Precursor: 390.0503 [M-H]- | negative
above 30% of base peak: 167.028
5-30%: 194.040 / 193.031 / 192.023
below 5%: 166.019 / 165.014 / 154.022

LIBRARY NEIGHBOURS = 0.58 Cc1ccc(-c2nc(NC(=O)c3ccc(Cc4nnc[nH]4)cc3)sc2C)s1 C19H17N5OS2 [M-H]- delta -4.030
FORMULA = C16H14FN5O2S2
PRECURSOR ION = C16H13FN5O2S2-
SMILES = c1(F)ccc(NC(=O)c2nnc(CSc3nc(C)c(C)c(O)n3)s2)cc1
INSTRUMENT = Bruker timsTOF Pro 2
COLLISION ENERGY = 40 eV
CCS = 191.6
